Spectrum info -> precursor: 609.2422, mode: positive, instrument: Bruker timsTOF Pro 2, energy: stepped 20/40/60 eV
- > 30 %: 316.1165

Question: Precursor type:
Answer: [2M+Na]+
Question: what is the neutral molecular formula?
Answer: C15H19NO5
Question: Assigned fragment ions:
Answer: 316.1165 C15H19NNaO5+
Question: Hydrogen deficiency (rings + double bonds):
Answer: 7
